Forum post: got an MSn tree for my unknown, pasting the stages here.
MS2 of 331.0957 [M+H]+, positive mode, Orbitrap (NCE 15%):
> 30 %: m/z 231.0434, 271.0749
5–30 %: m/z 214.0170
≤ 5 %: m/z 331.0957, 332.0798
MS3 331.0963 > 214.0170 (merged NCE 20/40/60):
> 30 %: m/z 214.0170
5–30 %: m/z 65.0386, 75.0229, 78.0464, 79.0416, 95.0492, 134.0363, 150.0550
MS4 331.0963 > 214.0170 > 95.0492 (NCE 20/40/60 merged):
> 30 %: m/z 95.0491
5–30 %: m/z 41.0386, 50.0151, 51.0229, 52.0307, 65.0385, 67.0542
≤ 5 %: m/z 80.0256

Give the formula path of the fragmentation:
C13H19N2O6S+ -(C5H11NO2)-> C8H8NO4S+
{"formula": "C13H18N2O6S", "smiles": "COc1ccc(S(=O)(=O)NC(C)(C)CC(=O)O)cc1C(N)=O", "name": "3-(3-carbamoyl-4-methoxybenzenesulfonamido)-3-methylbutanoic acid"}
